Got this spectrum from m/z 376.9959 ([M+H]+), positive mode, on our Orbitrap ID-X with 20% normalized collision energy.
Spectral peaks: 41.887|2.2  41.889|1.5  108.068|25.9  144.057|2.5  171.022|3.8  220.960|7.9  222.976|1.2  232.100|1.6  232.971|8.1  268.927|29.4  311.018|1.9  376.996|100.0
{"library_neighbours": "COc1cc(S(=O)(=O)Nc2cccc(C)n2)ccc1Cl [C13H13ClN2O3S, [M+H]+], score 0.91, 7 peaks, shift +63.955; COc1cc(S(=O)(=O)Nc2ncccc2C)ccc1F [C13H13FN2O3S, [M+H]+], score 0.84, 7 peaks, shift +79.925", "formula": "C16H13BrN2O2S", "groups": "sulfonamide, benzene ring, pyridine, aryl bromide", "smiles": "Cc1cccc(NS(=O)(=O)c2ccc(Br)c3ccccc23)n1"}
